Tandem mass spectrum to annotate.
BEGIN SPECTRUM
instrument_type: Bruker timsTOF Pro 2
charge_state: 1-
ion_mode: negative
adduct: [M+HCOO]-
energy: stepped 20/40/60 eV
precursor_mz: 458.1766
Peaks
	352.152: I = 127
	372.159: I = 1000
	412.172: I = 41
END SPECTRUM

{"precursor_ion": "C18H23F3N7O4-", "formula": "C17H22F3N7O2", "rdbe": "9", "groups": "amide; morpholine; pyrazole; trifluoromethyl", "smiles": "Cc1nn(CC(F)(F)F)c(C)c1C1COCCN1C(=O)c1nc2n(n1)CCCN2"}
